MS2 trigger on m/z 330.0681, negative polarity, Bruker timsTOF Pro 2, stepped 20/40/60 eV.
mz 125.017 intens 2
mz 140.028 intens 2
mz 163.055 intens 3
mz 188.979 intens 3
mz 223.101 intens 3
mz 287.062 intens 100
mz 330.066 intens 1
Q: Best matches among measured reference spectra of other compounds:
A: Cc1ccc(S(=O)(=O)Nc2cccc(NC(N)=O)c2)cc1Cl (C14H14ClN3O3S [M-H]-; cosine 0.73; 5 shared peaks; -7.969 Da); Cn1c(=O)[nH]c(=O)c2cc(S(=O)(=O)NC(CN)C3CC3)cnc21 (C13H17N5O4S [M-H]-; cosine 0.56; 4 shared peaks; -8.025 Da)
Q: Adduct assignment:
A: [M-H]-
Q: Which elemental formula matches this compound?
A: C13H18ClN3O3S
Q: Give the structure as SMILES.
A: c1(C)cc(Cl)ccc1S(=O)(=O)NCC1CCN(C(N)=O)C1
Q: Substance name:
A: 3-[(4-chloro-2-methylbenzenesulfonamido)methyl]pyrrolidine-1-carboxamide
